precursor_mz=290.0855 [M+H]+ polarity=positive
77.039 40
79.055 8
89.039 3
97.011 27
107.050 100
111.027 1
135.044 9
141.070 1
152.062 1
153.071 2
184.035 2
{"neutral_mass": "289.0773", "candidate_formulas": "C15H15NO3S (+3.3 ppm), C11H15NO8 (-5.3 ppm), C10H16ClN5OS (+6.3 ppm), C9H18Cl2FN3O2 (+7.7 ppm), C12H11N5O4 (-10.0 ppm); 37 CHNOPSFCl formulas within 10 ppm", "formula": "C15H15NO3S", "diagnostic_ions": "77.039 = phenyl", "smiles": "O=C(CCc1cccs1)NCc1ccc(C(=O)O)cc1", "name": "4-{[3-(thiophen-2-yl)propanamido]methyl}benzoic acid", "instrument": "Bruker timsTOF Pro 2", "collision_energy": "60 eV"}
